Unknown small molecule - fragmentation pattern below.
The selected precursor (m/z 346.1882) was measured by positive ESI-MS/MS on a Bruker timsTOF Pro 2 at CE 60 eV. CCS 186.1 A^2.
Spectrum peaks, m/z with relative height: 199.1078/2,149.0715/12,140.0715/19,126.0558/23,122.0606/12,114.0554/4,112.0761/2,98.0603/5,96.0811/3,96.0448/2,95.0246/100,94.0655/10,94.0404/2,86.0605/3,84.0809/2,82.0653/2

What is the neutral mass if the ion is [M+H]+? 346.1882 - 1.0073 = 345.1809 Da.
Considering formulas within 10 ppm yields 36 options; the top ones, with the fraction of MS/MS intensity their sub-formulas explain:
C14H24FN5O4 -0.9 ppm, 100%
C15H28N3O4P -2.4 ppm, 100%
C17H23N5O3 +2.4 ppm, 100%
C12H24ClN9O +4.9 ppm, 100%
C11H24N9O2P +5.4 ppm, 100%
Tied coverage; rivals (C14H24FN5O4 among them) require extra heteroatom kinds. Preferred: C17H23N5O3, +2.4 ppm, RDBE 9.
The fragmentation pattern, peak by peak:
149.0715 C8H9N2O+, loss of C9H15N3O2
140.0715 C7H10NO2+, loss of C10H14N4O
126.0558 C6H8NO2+, loss of C11H16N4O
122.0606 C7H8NO+, loss of C10H16N4O2
98.0603 C5H8NO+, loss of C12H16N4O2
95.0246 C4H3N2O+, loss of C13H21N3O2
94.0655 C6H8N+, loss of C11H16N4O3
Substructures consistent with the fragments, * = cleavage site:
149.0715 *C(=O)c1cnn(CC2CC2)c1
126.0558 *CC(CC(*)=O)C(=O)NC
98.0603 *CC(C*)C(=O)NC
95.0246 *C(=O)c1cnn(*)c1
Confirmed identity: 1-{1-[1-(cyclopropylmethyl)-1H-pyrazole-4-carbonyl]azetidin-3-yl}-N-methyl-5-oxopyrrolidine-3-carboxamide, C17H23N5O3, CNC(=O)C1CC(=O)N(C2CN(C(=O)c3cnn(CC4CC4)c3)C2)C1
